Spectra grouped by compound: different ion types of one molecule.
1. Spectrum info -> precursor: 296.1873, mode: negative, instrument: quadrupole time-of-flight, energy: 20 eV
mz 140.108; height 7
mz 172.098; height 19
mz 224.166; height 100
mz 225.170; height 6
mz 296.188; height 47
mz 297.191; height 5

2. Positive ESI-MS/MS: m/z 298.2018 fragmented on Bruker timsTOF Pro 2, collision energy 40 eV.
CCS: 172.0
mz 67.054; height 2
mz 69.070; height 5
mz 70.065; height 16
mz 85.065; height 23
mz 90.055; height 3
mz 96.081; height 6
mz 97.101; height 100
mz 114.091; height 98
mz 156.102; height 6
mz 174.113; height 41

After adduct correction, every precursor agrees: 297.1946 from 296.1873 as [M-H]-, 297.1945 from 298.2018 as [M+H]+.
Based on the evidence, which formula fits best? C16H27NO4
For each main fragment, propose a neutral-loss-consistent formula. from the [M+H]+ precursor, 174.113 C8H16NO3+; 114.091 C6H12NO+; 97.101 C7H13+; 85.065 C5H9O+; 70.065 C4H8N+
Inferred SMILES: CC1CCCC(C(=O)N(CCC(=O)O)CC2CCCO2)C1
